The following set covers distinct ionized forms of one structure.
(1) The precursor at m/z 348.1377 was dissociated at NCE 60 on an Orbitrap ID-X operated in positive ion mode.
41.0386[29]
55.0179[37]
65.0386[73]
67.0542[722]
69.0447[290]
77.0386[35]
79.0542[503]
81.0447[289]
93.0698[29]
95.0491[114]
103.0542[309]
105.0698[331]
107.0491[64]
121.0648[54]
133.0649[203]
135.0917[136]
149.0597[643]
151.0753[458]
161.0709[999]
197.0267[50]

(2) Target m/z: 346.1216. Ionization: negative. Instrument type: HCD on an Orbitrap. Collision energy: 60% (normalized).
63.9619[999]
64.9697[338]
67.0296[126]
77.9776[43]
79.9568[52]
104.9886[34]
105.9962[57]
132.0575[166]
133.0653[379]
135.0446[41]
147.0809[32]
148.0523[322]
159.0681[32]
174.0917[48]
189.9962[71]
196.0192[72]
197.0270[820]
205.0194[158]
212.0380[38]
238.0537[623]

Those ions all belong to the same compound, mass 347.1304 from 348.1377 as [M+H]+, 347.1289 from 346.1216 as [M-H]-.
{"formula": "C17H21N3O3S", "fragments": "from the [M-H]- precursor, 238.0537 C11H12NO3S-, 197.0270 C9H9O3S-, 133.0653 C9H9O-, 64.9697 HO2S-, 63.9619 O2S-", "smiles": "CC1Cc2cc(S(=O)(=O)NC3CC(Cn4cccn4)C3)ccc2O1"}
